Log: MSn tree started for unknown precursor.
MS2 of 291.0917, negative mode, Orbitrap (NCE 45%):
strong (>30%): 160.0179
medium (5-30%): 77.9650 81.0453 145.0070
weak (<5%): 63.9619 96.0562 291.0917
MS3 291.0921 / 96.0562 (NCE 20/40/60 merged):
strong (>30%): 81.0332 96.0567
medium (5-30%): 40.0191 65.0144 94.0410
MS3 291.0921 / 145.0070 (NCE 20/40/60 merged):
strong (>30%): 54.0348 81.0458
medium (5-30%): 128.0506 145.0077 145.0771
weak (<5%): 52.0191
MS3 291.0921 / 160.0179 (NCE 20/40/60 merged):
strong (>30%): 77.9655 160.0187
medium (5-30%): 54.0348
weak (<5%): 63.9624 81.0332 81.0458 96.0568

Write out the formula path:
C13H15N4O2S-, minus C9H10N2 gives C4H5N2O2S-
C13H15N4O2S-, minus C9H9N gives C4H6N3O2S-
Ionized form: [M-H]-. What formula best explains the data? C13H16N4O2S. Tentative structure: Cn1nccc1S(=O)(=O)NC1Cc2ccccc2C1N.
